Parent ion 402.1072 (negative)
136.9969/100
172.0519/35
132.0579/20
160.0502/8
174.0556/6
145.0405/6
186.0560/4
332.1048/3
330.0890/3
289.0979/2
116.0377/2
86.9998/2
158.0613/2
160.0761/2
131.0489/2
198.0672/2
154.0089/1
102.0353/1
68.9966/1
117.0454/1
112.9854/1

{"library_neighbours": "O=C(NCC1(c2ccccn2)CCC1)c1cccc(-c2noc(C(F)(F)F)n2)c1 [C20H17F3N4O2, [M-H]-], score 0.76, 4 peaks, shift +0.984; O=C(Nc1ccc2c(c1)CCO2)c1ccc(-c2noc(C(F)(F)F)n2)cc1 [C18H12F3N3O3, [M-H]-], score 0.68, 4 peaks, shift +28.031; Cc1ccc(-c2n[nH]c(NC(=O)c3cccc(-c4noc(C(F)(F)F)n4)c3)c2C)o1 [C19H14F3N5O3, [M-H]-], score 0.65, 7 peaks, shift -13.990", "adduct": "[M-H]-", "neutral_mass": "403.1144", "candidate_formulas": "C20H16F3N3O3 (+0.2 ppm), C10H22F4N3O7P (+3.3 ppm), C16H25Cl2F2NO4 (+4.0 ppm), C16H22ClF4NO4 (-7.1 ppm), C12H26N3O8PS (-8.3 ppm); 167 CHNOPSFCl formulas within 10 ppm", "formula": "C20H16F3N3O3", "precursor_ion": "C20H15F3N3O3-", "smiles": "O=C(c1cccc(-c2noc(C(F)(F)F)n2)c1)N1CCCC1c1ccc(O)cc1", "instrument": "Bruker timsTOF Pro 2", "collision_energy": "40 eV", "ccs": "183.0"}
